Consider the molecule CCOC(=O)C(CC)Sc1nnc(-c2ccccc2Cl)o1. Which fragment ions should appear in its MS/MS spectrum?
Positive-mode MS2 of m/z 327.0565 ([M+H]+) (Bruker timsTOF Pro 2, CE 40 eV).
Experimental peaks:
M/Z	RelativeIntensity
153.022	100
179.001	62
138.011	55
151.007	52
138.998	42
221.049	34
111.001	32
126.012	27
169.983	25
212.989	21
137.004	18
134.007	16
118.053	16
179.038	8
99.001	8
117.045	6
87.045	4
90.035	4
